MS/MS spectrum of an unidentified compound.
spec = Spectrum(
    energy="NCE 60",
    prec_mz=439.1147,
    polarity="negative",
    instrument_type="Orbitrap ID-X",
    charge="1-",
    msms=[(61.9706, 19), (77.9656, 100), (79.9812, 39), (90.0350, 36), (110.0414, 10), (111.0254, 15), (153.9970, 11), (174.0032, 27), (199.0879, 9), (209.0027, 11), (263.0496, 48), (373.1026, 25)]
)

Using [M+HCOO]-, the arithmetic 439.1147 - 44.9982 gives 394.1165 Da for M.
Of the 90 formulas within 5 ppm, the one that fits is C19H20F2N2O3S (+0.6 ppm, RDBE 10).
Taking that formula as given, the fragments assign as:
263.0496 C12H11N2O3S-, loss of C8H10F2O2
174.0032 C6H5FNO2S-, loss of C14H16FNO3
90.0350 C6H4N-, loss of C14H17F2NO5S
79.9812 H2NO2S-, loss of C20H19F2NO3
77.9656 NO2S-, loss of C20H21F2NO3
Proposed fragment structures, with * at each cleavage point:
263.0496 *c1ccc(C(=O)N2CCCCC2*)cc1S(N)(=O)=O
174.0032 *c1ccc(F)c(S(N)(=O)=O)c1
79.9812 *S(N)(=O)=O
77.9656 *S(N)(=O)=O
Our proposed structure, NS(=O)(=O)c1cc(C(=O)N2CCCCC2Cc2ccc(F)cc2)ccc1F, matches the formula C19H20F2N2O3S.
